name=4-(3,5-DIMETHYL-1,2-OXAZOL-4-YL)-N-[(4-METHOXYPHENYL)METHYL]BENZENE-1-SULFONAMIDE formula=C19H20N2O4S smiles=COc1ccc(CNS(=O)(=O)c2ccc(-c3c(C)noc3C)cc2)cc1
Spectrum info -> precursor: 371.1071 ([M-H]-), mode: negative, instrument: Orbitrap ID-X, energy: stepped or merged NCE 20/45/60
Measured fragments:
64.970 22 HO2S-
118.029 10 C7H4NO-
171.068 8
172.076 12 C11H10NO-
186.079 11
314.048 16
355.075 11 C18H15N2O4S-
371.107 100 C19H19N2O4S-
